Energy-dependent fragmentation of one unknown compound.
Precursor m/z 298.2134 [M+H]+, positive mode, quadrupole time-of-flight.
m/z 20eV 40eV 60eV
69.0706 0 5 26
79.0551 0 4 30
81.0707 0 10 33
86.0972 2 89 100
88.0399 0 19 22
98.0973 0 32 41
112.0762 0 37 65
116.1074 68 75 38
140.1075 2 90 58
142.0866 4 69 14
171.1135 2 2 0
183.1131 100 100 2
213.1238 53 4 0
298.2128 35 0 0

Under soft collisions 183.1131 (C9H15N2O2+) leads; under hard collisions 86.0972 (C5H12N+) leads.
Assign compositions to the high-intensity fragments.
213.1238 C10H17N2O3+, 183.1131 C9H15N2O2+, 142.0866 C7H12NO2+, 140.1075 C8H14NO+, 116.1074 C6H14NO+, 112.0762 C6H10NO+, 98.0973 C6H12N+, 86.0972 C5H12N+
What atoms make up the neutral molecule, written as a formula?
C15H27N3O3
Structure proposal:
O=C(CCNC(=O)N1CCCC(CO)C1)N1CCCCC1
